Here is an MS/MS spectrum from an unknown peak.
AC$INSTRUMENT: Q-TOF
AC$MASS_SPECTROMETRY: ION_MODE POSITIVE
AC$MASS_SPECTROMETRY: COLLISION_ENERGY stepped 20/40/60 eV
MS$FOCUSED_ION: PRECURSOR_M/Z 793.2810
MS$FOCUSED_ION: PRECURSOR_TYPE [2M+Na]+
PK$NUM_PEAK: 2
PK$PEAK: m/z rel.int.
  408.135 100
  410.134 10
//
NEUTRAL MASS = 385.1460
PRECURSOR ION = C40H46N6NaO6S2+
FRAGMENTS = 408.135 C20H23N3NaO3S+
FORMULA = C20H23N3O3S
RDBE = 11
GROUPS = amide; sulfonamide; benzene ring; pyridine
SMILES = NS(=O)(=O)c1ccc(C(=O)N2CC3(CCCCC3)C2c2ccccc2)nc1
